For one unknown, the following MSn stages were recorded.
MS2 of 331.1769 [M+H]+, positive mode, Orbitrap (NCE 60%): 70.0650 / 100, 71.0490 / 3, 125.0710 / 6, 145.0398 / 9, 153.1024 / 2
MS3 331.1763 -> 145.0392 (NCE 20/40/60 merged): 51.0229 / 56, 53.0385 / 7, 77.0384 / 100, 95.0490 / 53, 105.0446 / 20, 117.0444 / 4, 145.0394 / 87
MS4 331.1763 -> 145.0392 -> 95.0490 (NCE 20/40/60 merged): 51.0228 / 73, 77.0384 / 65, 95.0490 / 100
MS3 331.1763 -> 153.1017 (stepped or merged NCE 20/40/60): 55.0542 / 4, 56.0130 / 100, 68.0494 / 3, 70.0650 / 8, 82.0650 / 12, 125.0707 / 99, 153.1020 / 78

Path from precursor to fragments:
C17H23N4O3+ -(C9H18N2O2)-> C8H5N2O+
C17H23N4O3+ -(C9H10N2O2)-> C8H13N2O+
Question: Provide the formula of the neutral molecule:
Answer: C17H22N4O3
Question: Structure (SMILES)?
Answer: COCCCNC(=O)N1CCCC1c1nc(-c2ccccc2)no1
